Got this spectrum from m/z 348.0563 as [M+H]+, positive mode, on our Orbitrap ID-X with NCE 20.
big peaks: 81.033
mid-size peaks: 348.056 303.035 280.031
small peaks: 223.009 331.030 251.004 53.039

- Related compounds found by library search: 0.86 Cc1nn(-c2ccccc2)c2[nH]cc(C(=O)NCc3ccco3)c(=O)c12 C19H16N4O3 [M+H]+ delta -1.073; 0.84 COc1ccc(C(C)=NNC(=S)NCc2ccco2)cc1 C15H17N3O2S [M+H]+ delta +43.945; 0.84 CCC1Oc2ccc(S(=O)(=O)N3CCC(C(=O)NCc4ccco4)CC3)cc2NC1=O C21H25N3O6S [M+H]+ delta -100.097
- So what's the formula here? C16H14ClN3O2S
- Identify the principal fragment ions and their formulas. 280.031 C12H11ClN3OS+, 223.009 C10H8ClN2S+, 81.033 C5H5O+
- Report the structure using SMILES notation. O=C(Cc1csc(Nc2cccc(Cl)c2)n1)NCc1ccco1
